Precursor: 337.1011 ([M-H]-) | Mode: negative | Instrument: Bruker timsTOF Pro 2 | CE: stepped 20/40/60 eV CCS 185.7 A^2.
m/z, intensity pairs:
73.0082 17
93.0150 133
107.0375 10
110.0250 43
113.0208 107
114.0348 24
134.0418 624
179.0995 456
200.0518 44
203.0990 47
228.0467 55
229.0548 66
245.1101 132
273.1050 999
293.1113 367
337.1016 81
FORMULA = C16H16F2N2O4
GROUPS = carboxylic acid, amide, tertiary amine, benzene ring, furan, aryl fluoride
SMILES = CN(C)C(CNC(=O)c1cc(C(=O)O)co1)c1c(F)cccc1F
